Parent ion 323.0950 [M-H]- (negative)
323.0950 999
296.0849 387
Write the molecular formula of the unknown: C19H17ClN2O. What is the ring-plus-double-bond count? 12. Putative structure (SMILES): c1cc(NC(=O)c2ccc(Cl)cc2)ccc1C1(C#N)CCCC1. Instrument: Orbitrap ID-X. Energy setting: NCE 20%.
